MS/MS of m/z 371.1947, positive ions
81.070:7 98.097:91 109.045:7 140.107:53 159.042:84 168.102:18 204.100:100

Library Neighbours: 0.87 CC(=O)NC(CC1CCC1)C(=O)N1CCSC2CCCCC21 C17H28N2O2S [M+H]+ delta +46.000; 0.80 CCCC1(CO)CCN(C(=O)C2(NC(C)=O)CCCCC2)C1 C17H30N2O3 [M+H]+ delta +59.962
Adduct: [M+H]+
Neutral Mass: 370.1868
Formula: C19H25F3N2O2
Fragments: 204.100 C10H13F3N+; 168.102 C9H14NO2+; 159.042 C8H6F3+; 140.107 C8H14NO+; 98.097 C6H12N+
Rdbe: 7
Smiles: c1(C(F)(F)F)ccc(CN(CC)C(=O)C(CC2CCC2)NC(C)=O)cc1
Name: (2R)-3-cyclobutyl-2-acetamido-N-ethyl-N-{[4-(trifluoromethyl)phenyl]methyl}propanamide
Instrument: Bruker timsTOF Pro 2
Collision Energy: 20/40/60 eV combined
Ccs: 184.7
